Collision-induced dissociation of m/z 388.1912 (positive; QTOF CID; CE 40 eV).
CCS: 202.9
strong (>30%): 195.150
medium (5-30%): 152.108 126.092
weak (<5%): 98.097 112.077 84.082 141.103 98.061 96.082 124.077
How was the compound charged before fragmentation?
[M+H]+
Give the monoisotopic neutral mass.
387.1826
Dominant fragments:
195.150 C11H19N2O+, 152.108 C9H14NO+, 126.092 C7H12NO+
Formula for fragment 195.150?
C11H19N2O+
Lost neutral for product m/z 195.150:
C9H8ClN3
Formula:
C20H26ClN5O
Present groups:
amide; tertiary amine; benzene ring; piperidine; aryl chloride
Tentative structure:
C1C(C(=O)NCC2CC2)CCCN1Cc1nnc(-c2ccc(Cl)cc2)n1C
Substance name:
1-{[5-(4-chlorophenyl)-4-methyl-4H-1,2,4-triazol-3-yl]methyl}-N-(cyclopropylmethyl)piperidine-3-carboxamide
